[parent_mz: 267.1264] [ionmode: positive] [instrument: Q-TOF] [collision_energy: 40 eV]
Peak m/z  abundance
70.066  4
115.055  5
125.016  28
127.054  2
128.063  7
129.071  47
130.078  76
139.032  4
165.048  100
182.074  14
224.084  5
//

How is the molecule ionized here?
[M+H]+
Candidate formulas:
C9H16F2N4O3 (+0.3 ppm), C14H19ClN2O (+2.0 ppm), C11H20ClFN2O2 (-2.3 ppm), C13H19N2O2P (+2.7 ppm), C9H19FN4O2S (-8.1 ppm); 18 CHNOPSFCl formulas within 10 ppm
Elemental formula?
C14H19ClN2O
Which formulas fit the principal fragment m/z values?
182.074 C10H13ClN+; 165.048 C10H10Cl+; 130.078 C10H10+; 129.071 C10H9+; 125.016 C7H6Cl+
What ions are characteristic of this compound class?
125.016 = chlorobenzyl, 70.066 = pyrrolinium (proline/pyrrolidine immonium)
Rings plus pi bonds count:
6
Give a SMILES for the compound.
CNCCC(=O)N1CCCC1c1ccccc1Cl
